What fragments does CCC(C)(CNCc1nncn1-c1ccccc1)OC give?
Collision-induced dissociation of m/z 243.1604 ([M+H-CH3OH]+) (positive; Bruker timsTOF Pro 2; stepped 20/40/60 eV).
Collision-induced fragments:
77.0389 / 17 [C6H5+]; 98.0968 / 21 [C6H12N+]; 104.0499 / 5; 146.0718 / 100 [C8H8N3+]; 158.0716 / 4 [C9H8N3+]; 243.1609 / 27 [C14H19N4+]
Collision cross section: 161.3
